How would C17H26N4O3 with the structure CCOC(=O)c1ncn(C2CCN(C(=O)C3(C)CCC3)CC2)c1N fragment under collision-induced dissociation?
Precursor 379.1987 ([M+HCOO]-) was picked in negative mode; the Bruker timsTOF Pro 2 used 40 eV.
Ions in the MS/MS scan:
+++ [above 30% of base peak]: 108.0205 [C4H2N3O-], 154.0623 [C6H8N3O2-]. ++ [5-30%]: 112.0770 [C6H10NO-], 174.0661 [C9H8N3O-], 220.1091 [C11H14N3O2-]. + [below 5%]: 146.0744 [C8H8N3-].
Collision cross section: 201.8
